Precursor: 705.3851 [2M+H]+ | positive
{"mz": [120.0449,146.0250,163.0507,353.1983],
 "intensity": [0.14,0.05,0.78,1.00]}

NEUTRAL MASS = 352.1899
FORMULA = C20H24N4O2
FRAGMENTS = 353.1983 C20H25N4O2+; 163.0507 C8H7N2O2+; 146.0250 C8H4NO2+; 120.0449 C7H6NO+
SMILES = Cc1cccc(N2CCN(C(=O)c3ccc(NC(N)=O)cc3)CC2)c1C
INSTRUMENT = Bruker timsTOF Pro 2
COLLISION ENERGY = 20/40/60 eV combined
CCS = 287.5
